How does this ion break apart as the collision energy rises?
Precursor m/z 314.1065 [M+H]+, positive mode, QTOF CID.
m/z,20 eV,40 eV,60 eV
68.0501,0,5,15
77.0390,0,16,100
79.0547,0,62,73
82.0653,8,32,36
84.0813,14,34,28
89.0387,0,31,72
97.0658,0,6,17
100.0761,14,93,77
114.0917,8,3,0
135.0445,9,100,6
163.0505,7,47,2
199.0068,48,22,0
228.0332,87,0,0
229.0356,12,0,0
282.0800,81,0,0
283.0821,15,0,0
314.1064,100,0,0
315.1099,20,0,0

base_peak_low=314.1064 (C14H20NO5S+); base_peak_high=77.0390 (C6H5+)
Fragments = 282.0800 C13H16NO4S+, 228.0332 C9H10NO4S+, 199.0068 C8H7O4S+, 100.0761 C5H10NO+, 97.0658 C6H9O+, 89.0387 C7H5+, 84.0813 C5H10N+, 82.0653 C5H8N+
Formula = C14H19NO5S
Smiles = COC1CCN(S(=O)(=O)c2ccc(CC(=O)O)cc2)CC1
